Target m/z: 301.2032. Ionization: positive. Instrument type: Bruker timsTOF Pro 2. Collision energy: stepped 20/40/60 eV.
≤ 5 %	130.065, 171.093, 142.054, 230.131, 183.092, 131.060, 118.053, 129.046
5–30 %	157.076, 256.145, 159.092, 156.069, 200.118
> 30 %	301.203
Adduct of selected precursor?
[M+H]+
Anyone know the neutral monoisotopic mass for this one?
300.1950
Ion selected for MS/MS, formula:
C17H25N4O+
Neutral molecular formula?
C17H24N4O
Best-matching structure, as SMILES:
Cc1nc2ccccc2nc1CN1CCOC(CN(C)C)C1
Proper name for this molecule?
dimethyl({4-[(3-methylquinoxalin-2-yl)methyl]morpholin-2-yl}methyl)amine
